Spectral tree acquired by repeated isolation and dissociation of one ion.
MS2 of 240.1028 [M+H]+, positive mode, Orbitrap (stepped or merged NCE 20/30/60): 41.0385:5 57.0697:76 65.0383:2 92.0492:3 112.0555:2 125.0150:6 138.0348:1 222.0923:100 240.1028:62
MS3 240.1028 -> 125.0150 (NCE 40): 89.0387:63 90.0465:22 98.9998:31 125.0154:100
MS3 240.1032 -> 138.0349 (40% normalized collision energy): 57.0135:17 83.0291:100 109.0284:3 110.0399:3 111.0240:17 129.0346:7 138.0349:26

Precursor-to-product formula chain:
C12H15FNO3+ -(C5H10O2)-> C7H5FNO+
Question: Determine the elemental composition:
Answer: C12H14FNO3
Question: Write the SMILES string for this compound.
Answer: CC(C)(C)C(=O)Nc1ccc(F)c(C(=O)O)c1
